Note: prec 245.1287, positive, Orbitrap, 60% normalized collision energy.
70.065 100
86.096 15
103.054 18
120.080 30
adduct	[M+H]+
neutral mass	244.1212
formula	C14H16N2O2
diagnostic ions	120.080 = phenylalanine immonium, 70.065 = pyrrolinium (proline/pyrrolidine immonium)
rdbe	8
class	Carboxylic acids and derivatives / Amino acids, peptides, and analogues
np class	Amino acids and Peptides; Small peptides; Dipeptides
smiles	O=C1NC(Cc2ccccc2)C(=O)N2CCCC12
reported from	Streptomyces xiamenensis, Vibrio anguillarum, Aspergillus fumigatus, among others
